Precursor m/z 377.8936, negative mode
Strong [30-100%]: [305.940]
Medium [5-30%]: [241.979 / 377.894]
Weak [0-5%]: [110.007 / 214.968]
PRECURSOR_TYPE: [M-H]-
Neutral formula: C8H8Cl3N3O4S2
So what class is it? Thiadiazines / Benzothiadiazines
Anyone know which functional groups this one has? aniline nitrogen; sulfonamide; benzene ring; aryl chloride
What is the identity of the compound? 6-Chloro-3-(dichloromethyl)-3,4-dihydro-2H-1,2,4-benzothiadiazine-7-sulfonamide 1,1-dioxide
Enter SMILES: NS(=O)(=O)c1cc2c(cc1Cl)NC(C(Cl)Cl)NS2(=O)=O
Instrument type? Orbitrap ID-X
Which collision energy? NCE 15%
